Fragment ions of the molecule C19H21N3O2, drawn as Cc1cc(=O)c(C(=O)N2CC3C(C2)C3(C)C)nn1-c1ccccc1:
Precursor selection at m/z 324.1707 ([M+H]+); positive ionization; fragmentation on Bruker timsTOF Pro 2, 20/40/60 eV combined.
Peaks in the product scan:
HIGH (above 30% of base peak)	185.072 [C11H9N2O+] 324.171 [C19H22N3O2+] 242.093 [C13H12N3O2+] 213.067 [C12H9N2O2+]
MID (5-30%)	142.053 [C9H6N2+] 116.050 130.066 230.093 [C12H12N3O2+]
LOW (below 5%)	89.039 156.069 [C10H8N2+] 231.082 103.054 157.076 [C10H9N2+] 115.042
